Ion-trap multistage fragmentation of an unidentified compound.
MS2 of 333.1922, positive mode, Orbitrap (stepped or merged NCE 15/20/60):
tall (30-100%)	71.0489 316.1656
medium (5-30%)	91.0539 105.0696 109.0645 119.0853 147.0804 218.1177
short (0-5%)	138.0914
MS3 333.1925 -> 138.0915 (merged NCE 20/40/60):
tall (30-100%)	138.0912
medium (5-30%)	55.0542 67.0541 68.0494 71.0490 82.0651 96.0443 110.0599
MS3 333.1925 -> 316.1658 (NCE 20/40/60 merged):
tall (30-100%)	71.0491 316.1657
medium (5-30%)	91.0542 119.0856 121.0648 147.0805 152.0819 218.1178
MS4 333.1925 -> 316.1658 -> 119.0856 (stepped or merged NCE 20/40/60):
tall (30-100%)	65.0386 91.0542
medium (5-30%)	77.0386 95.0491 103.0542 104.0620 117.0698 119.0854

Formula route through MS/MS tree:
C17H25N4O3+ -(H3N)-> C17H22N3O3+ -(C8H11N3O3)-> C9H11+
Q: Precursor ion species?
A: [M+H]+
Q: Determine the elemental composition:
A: C17H24N4O3
Q: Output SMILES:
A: Cc1ccccc1OCC(O)Cn1cc(C(N)C2CCCO2)nn1
